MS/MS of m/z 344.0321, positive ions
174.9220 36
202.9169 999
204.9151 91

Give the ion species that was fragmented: [M+H]+. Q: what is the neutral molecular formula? C14H18BrNO2S. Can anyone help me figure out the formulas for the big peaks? 202.9169 C6H4BrOS+; 174.9220 C5H4BrS+. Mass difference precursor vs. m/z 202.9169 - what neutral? C8H15NO. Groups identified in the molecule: amide; alcohol; pyrrolidine; thiophene; aryl bromide. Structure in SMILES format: Cc1cc(C(=O)N2CCC3(CO)CCCC23)c(Br)s1. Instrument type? Bruker timsTOF Pro 2. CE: 40 eV. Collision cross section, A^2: 166.0.
